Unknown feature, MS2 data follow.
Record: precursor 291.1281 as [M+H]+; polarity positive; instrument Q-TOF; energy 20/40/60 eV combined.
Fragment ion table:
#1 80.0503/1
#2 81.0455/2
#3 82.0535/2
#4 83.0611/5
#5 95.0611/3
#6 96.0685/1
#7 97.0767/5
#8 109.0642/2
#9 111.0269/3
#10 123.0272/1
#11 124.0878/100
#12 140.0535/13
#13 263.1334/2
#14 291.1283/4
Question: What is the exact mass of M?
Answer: 290.1201
Question: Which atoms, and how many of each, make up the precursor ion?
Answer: C14H19N4OS+
Question: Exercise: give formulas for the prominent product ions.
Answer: 140.0535 C7H10NS+, 124.0878 C6H10N3+, 111.0269 C6H7S+, 97.0767 C5H9N2+, 83.0611 C4H7N2+
Question: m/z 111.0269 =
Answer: C6H7S+
Question: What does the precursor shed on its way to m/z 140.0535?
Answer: C7H9N3O
Question: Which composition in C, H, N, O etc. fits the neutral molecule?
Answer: C14H18N4OS
Question: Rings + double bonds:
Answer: 8
Question: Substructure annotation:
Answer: amide; aniline nitrogen; thiophene; pyrazole
Question: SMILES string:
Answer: CC(Nc1cnn(C)c1)C(=O)N1CCc2sccc2C1
